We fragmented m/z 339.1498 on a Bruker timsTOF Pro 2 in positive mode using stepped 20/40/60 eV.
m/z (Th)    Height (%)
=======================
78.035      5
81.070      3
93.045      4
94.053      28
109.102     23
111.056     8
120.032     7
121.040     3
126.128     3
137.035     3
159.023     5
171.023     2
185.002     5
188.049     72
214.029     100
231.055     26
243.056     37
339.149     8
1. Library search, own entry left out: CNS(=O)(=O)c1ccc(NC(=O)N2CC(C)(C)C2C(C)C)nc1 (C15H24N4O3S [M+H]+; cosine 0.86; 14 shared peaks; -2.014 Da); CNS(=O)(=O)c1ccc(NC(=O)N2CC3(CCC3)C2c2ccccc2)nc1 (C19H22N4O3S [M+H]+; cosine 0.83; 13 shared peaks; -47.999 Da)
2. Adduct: [M+H]+
3. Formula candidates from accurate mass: C15H20ClFN6 (+1.0 ppm), C13H27N2O4PS (-1.2 ppm), C14H27ClN2O3S (-1.7 ppm), C15H22N4O3S (+3.7 ppm), C14H25Cl2FN4 (-4.5 ppm); 51 CHNOPSFCl formulas within 10 ppm
4. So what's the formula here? C15H22N4O3S
5. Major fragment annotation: 243.056 C8H11N4O3S+, 109.102 C8H13+, 94.053 C5H6N2+
6. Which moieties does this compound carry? sulfonamide, urea, pyridine
7. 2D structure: C(=O)(NCC1(C2CC2)CCC1)Nc1ccc(S(=O)(=O)NC)cn1
